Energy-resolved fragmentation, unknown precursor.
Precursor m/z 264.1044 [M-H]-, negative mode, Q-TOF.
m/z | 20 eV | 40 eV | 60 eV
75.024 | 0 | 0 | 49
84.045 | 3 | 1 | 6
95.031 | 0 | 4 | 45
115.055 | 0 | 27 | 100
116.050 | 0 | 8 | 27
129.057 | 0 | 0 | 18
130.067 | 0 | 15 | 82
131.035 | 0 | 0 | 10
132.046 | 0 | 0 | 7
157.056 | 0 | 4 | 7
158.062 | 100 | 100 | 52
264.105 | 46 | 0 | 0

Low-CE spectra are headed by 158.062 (C10H8NO-); high-CE spectra are headed by 115.055 (C9H7-).
Identify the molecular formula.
C14H16FNO3
Structure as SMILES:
O=C(O)CCCNC(=O)C1(c2ccccc2F)CC1
